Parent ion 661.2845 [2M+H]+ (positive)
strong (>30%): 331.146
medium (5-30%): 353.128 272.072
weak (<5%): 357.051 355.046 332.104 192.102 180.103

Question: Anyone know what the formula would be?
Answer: C18H19FN2O3
Question: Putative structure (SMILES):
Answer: CCN(C)C(=O)c1cccc(OCC(=O)Nc2cccc(F)c2)c1
Question: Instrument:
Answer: Bruker timsTOF Pro 2
Question: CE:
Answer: 40 eV
Question: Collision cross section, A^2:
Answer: 237.9
